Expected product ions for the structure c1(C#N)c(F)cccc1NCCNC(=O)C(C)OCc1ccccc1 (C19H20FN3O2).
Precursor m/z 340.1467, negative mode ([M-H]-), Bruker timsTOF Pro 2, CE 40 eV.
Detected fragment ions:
115.0304 77 C7H3N2-
135.0363 999 C7H4FN2-
178.0787 111 C9H9FN3-
CCS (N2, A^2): 180.9
